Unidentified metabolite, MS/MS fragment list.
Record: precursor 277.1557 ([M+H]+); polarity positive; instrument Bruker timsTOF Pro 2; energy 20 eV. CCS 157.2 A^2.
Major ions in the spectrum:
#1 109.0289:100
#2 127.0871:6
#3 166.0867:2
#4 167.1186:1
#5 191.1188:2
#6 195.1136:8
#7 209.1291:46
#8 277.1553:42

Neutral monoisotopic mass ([M+H]+): 277.1557 - 1.0073 = 276.1484 Da
14 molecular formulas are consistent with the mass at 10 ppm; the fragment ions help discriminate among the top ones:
C15H20N2O3 +3.7 ppm, 100%
C9H21N6O2P +7.5 ppm, 100%
C8H17FN8O2 +9.3 ppm, 100%
Tie-break: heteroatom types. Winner C15H20N2O3 (+3.7 ppm, RDBE 7); runner-up C9H21N6O2P needs more element kinds.
Which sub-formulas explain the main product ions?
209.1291 C11H17N2O2+, loss of C4H4O
195.1136 C10H15N2O2+, loss of C5H6O
127.0871 C6H11N2O+, loss of C9H10O2
109.0289 C6H5O2+, loss of C9H16N2O
Bond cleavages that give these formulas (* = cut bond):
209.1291 *N1CCCN(C(=O)c2ccoc2C)CC1
195.1136 *C(=O)N1CCCN(C(=O)C2CC2)CC1
109.0289 *C(=O)c1ccoc1C
Hence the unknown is Cc1occc1C(=O)N1CCCN(C(=O)C2CC2)CC1, corresponding to C15H20N2O3.
